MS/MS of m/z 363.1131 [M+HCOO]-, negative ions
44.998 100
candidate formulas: C15H18N4O2S (-0.5 ppm), C10H19ClN8S (+2.2 ppm), C10H22O11 (-4.1 ppm); 30 CHNOPSFCl formulas within 5 ppm
formula: C15H18N4O2S
groups: urea, thiophene
smiles: O=C(NCc1nccnc1-c1cccs1)NC1CCOCC1
instrument: Orbitrap ID-X
collision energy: 60% (normalized)
